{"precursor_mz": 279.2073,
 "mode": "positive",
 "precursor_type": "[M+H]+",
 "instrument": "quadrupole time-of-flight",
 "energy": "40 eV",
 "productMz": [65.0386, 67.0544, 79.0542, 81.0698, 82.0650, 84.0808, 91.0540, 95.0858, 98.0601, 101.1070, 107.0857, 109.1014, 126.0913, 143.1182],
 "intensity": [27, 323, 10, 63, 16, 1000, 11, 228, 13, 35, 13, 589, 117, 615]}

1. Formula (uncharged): C16H26N2O2
2. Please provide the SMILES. CC(=O)NC1CCN(C(=O)CC2CC3CCC2C3)CC1
